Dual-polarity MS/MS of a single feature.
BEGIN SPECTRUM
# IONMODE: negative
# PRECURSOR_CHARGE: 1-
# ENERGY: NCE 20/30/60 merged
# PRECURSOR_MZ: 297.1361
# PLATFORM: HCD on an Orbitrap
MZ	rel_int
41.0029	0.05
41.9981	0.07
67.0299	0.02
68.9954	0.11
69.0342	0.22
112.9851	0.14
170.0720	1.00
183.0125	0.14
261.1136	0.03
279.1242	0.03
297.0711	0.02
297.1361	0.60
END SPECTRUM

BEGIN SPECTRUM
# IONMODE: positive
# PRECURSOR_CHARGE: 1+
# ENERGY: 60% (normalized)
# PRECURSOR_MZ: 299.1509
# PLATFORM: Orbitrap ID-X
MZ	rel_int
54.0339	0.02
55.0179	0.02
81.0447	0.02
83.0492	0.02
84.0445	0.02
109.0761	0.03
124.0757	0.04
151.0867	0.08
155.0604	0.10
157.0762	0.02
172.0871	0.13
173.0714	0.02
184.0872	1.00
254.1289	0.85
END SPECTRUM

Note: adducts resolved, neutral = 298.1434 from 297.1361 as [M-H]-; 298.1436 from 299.1509 as [M+H]+.
formula: C16H18N4O2
fragments: from the [M-H]- precursor, 170.0720 C10H8N3-, 69.0342 C4H5O-, 41.9981 CNO-, 41.0029 C2HO-
smiles: NC(=O)C1(O)CCN(c2ccnc(-c3ccccc3)n2)CC1
